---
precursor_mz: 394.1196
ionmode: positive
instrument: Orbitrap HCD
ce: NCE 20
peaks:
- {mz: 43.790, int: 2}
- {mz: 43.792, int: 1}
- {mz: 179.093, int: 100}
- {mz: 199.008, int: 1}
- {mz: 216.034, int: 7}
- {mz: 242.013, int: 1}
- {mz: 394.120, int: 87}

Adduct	[M+H]+
Formula	C18H21Cl2N5O
Rdbe	10
Name	2-(3,4-dichlorophenyl)-N-{2-methyl-5H,6H,7H,8H-[1,2,4]triazolo[1,5-a]pyridin-6-yl}pyrrolidine-1-carboxamide
Smiles	Cc1nc2n(n1)CC(NC(=O)N1CCCC1c1ccc(Cl)c(Cl)c1)CC2
